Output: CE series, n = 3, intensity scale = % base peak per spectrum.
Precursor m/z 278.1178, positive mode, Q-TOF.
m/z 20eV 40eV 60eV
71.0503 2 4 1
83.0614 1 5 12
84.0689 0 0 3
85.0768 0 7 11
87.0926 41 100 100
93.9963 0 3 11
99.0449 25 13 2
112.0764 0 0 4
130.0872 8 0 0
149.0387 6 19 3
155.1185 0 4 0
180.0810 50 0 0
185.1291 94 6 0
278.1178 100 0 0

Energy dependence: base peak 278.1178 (C10H20N3O4S+) at low CE -> 87.0926 (C4H11N2+) at high CE.
Question: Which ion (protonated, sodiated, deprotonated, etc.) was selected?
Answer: [M+H]+
Question: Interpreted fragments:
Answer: 185.1291 C9H17N2O2+; 180.0810 C5H14N3O2S+; 149.0387 C4H9N2O2S+; 99.0449 C5H7O2+; 93.9963 CH4NO2S+; 87.0926 C4H11N2+; 85.0768 C4H9N2+; 83.0614 C4H7N2+
Question: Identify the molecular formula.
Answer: C10H19N3O4S
Question: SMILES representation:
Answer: C1CN(C(=O)C2CCOC2)CCN1S(=O)(=O)NC
Question: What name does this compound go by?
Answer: N-methyl-4-(oxolane-3-carbonyl)piperazine-1-sulfonamide
